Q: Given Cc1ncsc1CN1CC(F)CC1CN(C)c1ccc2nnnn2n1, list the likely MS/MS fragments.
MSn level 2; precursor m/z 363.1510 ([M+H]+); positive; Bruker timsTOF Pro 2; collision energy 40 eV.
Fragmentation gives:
(112.0219, 100)
(93.0450, 26)
(85.0109, 8)
(194.1097, 7)
(134.0721, 4)
(94.0652, 3)
(149.0821, 2)
